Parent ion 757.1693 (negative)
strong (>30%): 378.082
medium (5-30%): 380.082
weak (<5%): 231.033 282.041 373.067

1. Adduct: [2M-H]-
2. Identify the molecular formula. C18H16ClF2N3O2
3. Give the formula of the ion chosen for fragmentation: C36H31Cl2F4N6O4-
4. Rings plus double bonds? 11
5. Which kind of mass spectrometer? Bruker timsTOF Pro 2
6. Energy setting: 40 eV
7. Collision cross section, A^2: 257.0
